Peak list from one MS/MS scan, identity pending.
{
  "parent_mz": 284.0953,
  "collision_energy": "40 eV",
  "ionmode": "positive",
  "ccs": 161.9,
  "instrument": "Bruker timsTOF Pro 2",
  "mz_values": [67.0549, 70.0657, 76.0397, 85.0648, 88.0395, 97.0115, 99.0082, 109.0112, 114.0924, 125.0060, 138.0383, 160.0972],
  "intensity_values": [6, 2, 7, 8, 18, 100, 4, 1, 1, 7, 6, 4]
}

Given [M+H]+, one obtains M = 284.0953 - 1.0073 = 283.0880 Da.
Mass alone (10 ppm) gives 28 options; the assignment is C13H17NO4S, error +0.7 ppm, RDBE 6.
Candidate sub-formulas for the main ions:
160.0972 C7H14NO3+, loss of C6H4OS
138.0383 C7H8NS+, loss of C6H10O4
125.0060 C6H5OS+, loss of C7H13NO3
99.0082 C4H3O3+, loss of C9H15NOS
97.0115 C5H5S+, loss of C8H13NO4
88.0395 C3H6NO2+, loss of C10H12O2S
85.0648 C5H9O+, loss of C8H9NO3S
76.0397 C2H6NO2+, loss of C11H12O2S
67.0549 C5H7+, loss of C8H11NO4S
This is 2-[N-(oxan-4-yl)-2-(thiophen-2-yl)acetamido]acetic acid (C13H17NO4S): O=C(O)CN(C(=O)Cc1cccs1)C1CCOCC1
